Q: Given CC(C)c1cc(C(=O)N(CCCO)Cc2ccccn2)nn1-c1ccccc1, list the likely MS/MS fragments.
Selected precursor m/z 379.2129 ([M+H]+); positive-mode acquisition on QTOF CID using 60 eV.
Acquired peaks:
strong (>30%): 213.1030 [C13H13N2O+]
medium (5-30%): 77.0390 [C6H5+] 92.0497 [C6H6N+] 104.0495 [C7H6N+] 116.0497 [C8H6N+] 143.0607 [C9H7N2+] 155.0606 [C10H7N2+] 169.0763 [C11H9N2+] 197.0714 [C12H9N2O+] 198.0788 [C12H10N2O+]
weak (<5%): 89.0388 103.0418 [C7H5N+] 118.0651 [C8H8N+] 121.0759 [C7H9N2+] 142.0530 [C9H6N2+] 170.0837 [C11H10N2+] 171.0560 [C10H7N2O+]
